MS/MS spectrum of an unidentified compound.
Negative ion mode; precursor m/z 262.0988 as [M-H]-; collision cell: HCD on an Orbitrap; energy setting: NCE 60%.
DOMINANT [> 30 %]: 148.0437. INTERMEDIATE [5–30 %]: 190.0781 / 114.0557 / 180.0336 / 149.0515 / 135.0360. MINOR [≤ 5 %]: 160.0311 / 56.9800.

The [M-H]- assignment implies a neutral mass of 262.0988 + 1.0073 = 263.1061 Da.
Considering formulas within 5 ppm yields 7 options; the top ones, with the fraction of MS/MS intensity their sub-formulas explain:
C16H13N3O +0.8 ppm, 11%
C8H14F5N3O +1.4 ppm, 9%
C8H17N5O3S +3.3 ppm, 10%
C13H14FN3O2 -3.5 ppm, 99%
Annotation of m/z 148.0437 as C8H5FN2- requires C13H14FN3O2; C16H13N3O cannot supply it.
Formula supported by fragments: C13H14FN3O2, -3.5 ppm, RDBE 8.
Diagnostic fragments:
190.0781 C10H9FN3-, loss of C3H4O2
149.0515 C8H6FN2-, loss of C5H7NO2
148.0437 C8H5FN2-, loss of C5H8NO2
135.0360 C7H4FN2-, loss of C6H9NO2
114.0557 C5H8NO2-, loss of C8H5FN2
Structure: O=C(O)C1CCCN1Cc1nc2c(F)cccc2[nH]1 (C13H14FN3O2).
